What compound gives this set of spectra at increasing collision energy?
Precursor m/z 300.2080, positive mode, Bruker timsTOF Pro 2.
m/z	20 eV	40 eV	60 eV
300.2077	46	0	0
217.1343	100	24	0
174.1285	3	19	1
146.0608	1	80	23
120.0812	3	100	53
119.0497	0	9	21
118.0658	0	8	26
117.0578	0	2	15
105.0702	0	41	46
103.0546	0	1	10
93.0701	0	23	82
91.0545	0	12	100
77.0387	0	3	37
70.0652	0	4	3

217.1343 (C13H17N2O+) dominates at low energy and 91.0545 (C7H7+) at high energy.
1. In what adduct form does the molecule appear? [M+H]+
2. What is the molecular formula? C18H25N3O
3. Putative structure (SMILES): O=C(NCc1ccccc1CN1CCCC1)NC1CC=CC1
4. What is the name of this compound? 3-(cyclopent-3-en-1-yl)-1-({2-[(pyrrolidin-1-yl)methyl]phenyl}methyl)urea
